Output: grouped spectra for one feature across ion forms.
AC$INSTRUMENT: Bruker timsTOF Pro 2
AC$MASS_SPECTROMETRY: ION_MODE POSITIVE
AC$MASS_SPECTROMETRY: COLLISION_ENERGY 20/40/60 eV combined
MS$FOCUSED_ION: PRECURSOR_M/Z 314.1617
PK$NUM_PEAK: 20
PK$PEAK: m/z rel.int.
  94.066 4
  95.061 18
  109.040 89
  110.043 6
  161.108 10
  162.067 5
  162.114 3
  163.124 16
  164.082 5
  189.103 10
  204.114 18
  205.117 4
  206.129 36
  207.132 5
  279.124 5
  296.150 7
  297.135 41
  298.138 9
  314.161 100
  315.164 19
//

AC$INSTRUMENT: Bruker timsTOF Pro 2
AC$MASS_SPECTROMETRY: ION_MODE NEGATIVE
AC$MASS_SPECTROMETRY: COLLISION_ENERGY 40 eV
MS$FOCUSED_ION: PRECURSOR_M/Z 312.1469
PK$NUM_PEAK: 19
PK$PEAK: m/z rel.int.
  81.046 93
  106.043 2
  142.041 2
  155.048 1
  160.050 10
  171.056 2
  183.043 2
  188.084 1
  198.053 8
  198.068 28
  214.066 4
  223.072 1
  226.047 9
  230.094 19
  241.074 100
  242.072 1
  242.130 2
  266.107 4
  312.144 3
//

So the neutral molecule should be 313.1544 from 314.1617 as [M+H]+, 313.1542 from 312.1469 as [M-H]-.
FORMULA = C16H19N5O2
FRAGMENTS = from the [M+H]+ precursor, 297.135 C16H17N4O2+, 206.129 C11H16N3O+, 204.114 C11H14N3O+, 163.124 C10H15N2+, 109.040 C5H5N2O+
SMILES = Cc1c[nH]nc1C(=O)Nc1cc(C(N)=O)ccc1N1CCCC1
